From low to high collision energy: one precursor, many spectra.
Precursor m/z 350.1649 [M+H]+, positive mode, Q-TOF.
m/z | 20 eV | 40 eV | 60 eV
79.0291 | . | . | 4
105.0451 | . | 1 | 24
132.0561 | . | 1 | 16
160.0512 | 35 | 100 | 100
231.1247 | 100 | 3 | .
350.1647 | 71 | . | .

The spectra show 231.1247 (C12H15N4O+) as the strongest signal at low energy, with 160.0512 (C8H6N3O+) taking its place at high energy.
Question: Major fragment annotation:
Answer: 231.1247 C12H15N4O+, 160.0512 C8H6N3O+, 132.0561 C7H6N3+
Question: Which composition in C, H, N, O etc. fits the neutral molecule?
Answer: C16H23N5O2S
Question: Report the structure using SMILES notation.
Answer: Cc1nn2cccnc2c1C(=O)NCC(C)(C)N1CCS(=O)CC1
